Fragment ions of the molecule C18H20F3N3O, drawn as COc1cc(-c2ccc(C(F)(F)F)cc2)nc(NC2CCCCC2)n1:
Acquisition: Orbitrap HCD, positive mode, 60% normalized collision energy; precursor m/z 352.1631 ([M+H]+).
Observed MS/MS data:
55.054 56 C4H7+
57.045 31
83.024 13
83.086 8 C6H11+
171.042 15
214.048 100
253.059 10 C12H8F3N2O+
270.085 56 C12H11F3N3O+
